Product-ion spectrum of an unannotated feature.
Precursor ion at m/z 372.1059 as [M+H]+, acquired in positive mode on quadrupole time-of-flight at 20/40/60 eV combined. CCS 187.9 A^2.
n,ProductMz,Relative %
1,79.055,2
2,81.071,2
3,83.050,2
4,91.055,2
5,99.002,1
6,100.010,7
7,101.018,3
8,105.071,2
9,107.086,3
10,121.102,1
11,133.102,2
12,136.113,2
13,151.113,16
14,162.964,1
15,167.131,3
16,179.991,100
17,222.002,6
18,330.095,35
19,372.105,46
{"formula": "C15H21N3O4S2", "smiles": "CC(=O)Nc1ncc(S(=O)(=O)NC2C3CCOC3C23CCCC3)s1"}
